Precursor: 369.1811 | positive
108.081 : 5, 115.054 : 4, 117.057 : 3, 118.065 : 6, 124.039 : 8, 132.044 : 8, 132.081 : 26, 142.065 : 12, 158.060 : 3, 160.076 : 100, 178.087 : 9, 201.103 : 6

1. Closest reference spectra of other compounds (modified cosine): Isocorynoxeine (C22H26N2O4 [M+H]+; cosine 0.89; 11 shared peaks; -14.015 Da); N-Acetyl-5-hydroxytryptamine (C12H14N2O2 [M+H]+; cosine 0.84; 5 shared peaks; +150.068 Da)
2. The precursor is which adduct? [M+H]+
3. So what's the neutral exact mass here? 368.1736
4. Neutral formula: C21H24N2O4
5. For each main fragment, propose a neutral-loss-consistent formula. 160.076 C10H10NO+; 142.065 C10H8N+; 132.081 C9H10N+
6. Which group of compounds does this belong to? Organoheterocyclic compounds > Indolizidines
7. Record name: Mitraphylline
8. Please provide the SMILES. COC(=O)C1=COC(C)C2CN3CCC4(C(=O)Nc5ccccc54)C3CC12
9. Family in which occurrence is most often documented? Rubiaceae
10. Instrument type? Orbitrap ID-X
11. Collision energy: 60% (normalized)
